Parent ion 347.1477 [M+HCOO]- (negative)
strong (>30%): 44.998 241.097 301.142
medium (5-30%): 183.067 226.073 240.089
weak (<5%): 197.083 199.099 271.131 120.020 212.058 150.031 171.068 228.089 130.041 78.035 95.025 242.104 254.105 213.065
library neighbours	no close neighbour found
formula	C14H18N6O2
precursor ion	C15H19N6O4-
smiles	CCn1nccc1CN(CCO)c1ncnc2onc(C)c12
instrument	Orbitrap ID-X, MSn scans merged into one pseudo-MS2
collision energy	stepped or merged NCE 15/20/40/60
